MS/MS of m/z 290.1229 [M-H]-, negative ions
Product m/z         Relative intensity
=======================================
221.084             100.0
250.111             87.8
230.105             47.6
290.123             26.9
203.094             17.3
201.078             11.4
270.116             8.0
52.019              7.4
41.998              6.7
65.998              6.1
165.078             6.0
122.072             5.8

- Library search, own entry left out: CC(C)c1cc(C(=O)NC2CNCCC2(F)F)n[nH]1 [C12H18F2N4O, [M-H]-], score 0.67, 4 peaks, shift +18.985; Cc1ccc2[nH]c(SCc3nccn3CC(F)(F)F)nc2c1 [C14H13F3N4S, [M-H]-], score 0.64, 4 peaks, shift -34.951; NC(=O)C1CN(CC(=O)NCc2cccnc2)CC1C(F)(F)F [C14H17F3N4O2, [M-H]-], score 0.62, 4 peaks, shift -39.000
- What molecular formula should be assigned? C11H16F3N5O
- Give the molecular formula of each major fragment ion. 270.116 C11H14F2N5O-, 250.111 C11H13FN5O-, 230.105 C11H12N5O-, 221.084 C10H10FN4O-, 203.094 C10H11N4O-
- Peaks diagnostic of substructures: 41.998 = cyanate
- Does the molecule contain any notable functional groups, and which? amide; primary amine; secondary amine; pyrazole; trifluoromethyl
- Putative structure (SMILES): NCCC(NC(=O)c1n[nH]c2c1CNCC2)C(F)(F)F
- MS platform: Orbitrap ID-X, MSn scans merged into one pseudo-MS2
- CE: merged NCE 20/30/40/60
